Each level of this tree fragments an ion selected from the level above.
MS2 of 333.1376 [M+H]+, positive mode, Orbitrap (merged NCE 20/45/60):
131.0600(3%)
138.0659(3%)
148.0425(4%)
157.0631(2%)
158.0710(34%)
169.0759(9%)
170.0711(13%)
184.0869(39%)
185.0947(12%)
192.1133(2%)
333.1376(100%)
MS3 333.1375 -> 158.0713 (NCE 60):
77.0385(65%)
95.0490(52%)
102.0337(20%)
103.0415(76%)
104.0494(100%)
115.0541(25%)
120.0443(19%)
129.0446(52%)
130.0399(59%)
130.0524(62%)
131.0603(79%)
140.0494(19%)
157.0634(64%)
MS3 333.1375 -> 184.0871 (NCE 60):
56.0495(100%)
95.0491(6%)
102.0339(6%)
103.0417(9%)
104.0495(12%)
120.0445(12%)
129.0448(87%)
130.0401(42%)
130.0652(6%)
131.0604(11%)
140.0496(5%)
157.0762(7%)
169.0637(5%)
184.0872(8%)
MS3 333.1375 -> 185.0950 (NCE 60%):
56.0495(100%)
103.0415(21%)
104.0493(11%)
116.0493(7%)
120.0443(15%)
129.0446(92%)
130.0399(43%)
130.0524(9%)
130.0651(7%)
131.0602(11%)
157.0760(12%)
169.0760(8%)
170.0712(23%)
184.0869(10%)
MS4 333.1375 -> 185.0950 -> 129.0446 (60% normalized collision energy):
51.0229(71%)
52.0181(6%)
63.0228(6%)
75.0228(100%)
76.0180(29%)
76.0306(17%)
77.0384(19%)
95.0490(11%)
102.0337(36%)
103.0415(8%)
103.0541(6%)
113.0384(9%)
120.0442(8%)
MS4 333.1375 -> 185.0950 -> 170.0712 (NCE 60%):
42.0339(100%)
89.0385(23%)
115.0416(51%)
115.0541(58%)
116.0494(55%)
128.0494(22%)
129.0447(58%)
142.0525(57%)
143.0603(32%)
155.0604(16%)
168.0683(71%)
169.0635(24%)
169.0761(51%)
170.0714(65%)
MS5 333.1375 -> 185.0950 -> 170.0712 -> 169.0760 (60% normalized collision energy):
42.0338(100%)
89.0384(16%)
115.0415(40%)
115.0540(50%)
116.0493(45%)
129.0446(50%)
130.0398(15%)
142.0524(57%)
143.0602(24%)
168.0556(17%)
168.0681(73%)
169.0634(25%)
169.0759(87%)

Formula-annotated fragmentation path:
C16H21N4O2S+ -(C7H13NO2S)-> C9H8N3+
C16H21N4O2S+ -(C5H11NO2S)-> C11H10N3+
C16H21N4O2S+ -(C5H10NO2S)-> C11H11N3+ -(C3H6N)-> C8H5N2+
C16H21N4O2S+ -(C5H10NO2S)-> C11H11N3+ -(CH3)-> C10H8N3+
{"formula": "C16H20N4O2S", "smiles": "CN(CC1CN(c2ncnc3ccccc23)C1)S(=O)(=O)C1CC1", "name": "N-methyl-N-{[1-(quinazolin-4-yl)azetidin-3-yl]methyl}cyclopropanesulfonamide"}
